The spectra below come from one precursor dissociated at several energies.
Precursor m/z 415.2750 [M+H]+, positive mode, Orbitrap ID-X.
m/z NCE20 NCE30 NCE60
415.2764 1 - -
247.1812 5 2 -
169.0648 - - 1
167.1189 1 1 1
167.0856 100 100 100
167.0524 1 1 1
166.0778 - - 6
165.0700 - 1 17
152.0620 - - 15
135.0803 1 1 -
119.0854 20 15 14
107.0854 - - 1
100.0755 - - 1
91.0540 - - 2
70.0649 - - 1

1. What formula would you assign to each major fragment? 167.0856 C13H11+; 165.0700 C13H9+; 119.0854 C9H11+
2. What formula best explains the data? C28H34N2O
3. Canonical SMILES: c1ccc(CCCN2CCN(CCOC(c3ccccc3)c3ccccc3)CC2)cc1
